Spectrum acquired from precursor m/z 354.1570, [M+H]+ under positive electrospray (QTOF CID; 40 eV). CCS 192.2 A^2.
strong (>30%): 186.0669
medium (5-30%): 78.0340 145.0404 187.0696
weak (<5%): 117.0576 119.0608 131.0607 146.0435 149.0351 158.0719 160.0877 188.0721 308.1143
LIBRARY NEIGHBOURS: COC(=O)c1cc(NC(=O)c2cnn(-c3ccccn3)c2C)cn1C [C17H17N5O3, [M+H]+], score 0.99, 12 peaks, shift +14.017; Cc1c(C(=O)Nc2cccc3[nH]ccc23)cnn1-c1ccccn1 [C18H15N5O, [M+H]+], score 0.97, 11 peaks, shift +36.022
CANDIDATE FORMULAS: C12H25Cl2N7O (-0.1 ppm), C10H21ClFN9O2 (+1.8 ppm), C17H24ClN3O3 (-2.5 ppm), C18H19N5O3 (+2.6 ppm), C10H23F4N5O2S (-3.2 ppm); 49 CHNOPSFCl formulas within 10 ppm
FORMULA: C18H19N5O3
FRAGMENTS: 186.0669 C10H8N3O+, 160.0877 C9H10N3+, 149.0351 C7H5N2O2+, 78.0340 C5H4N+
SMILES: c1(C)c(C(=O)Nc2cc(C(=O)OCC)n(C)c2)cnn1-c1ccccn1
